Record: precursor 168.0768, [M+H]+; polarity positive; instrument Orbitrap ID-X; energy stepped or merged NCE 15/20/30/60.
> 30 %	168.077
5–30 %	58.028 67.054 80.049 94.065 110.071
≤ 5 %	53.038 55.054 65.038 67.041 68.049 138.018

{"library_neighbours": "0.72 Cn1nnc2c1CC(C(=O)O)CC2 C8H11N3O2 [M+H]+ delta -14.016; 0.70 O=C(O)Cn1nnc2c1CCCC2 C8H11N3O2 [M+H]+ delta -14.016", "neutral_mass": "167.0695", "formula": "C7H9N3O2", "fragments": "110.071 C5H8N3+", "rdbe": "5", "smiles": "O=C(O)Cn1cc(C2CC2)nn1", "name": "2-(4-cyclopropyl-1H-1,2,3-triazol-1-yl)acetic acid"}
